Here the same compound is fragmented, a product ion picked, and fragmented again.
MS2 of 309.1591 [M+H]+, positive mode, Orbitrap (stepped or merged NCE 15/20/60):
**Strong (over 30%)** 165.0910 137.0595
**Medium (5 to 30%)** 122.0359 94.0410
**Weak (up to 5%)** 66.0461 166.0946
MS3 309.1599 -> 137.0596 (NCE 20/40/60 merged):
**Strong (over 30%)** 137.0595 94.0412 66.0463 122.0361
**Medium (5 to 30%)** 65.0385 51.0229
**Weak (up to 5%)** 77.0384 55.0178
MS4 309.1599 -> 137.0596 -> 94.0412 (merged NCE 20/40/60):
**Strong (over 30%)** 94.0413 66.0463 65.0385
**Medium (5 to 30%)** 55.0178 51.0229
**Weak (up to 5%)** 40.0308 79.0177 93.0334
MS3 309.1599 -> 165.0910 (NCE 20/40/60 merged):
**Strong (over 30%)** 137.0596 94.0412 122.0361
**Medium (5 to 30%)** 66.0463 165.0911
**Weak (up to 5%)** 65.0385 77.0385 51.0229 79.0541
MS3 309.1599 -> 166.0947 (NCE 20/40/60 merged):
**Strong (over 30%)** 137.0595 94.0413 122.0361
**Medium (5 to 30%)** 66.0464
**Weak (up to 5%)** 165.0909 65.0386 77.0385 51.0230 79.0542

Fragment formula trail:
C19H21N2O2+ -(C11H12N2)-> C8H9O2+ -(C2H3O)-> C6H6O+
C19H21N2O2+ -(C9H8N2)-> C10H13O2+
Based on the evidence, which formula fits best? C19H20N2O2
Structure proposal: c1(OC)cc(CNc2cccc3cccnc23)ccc1OCC
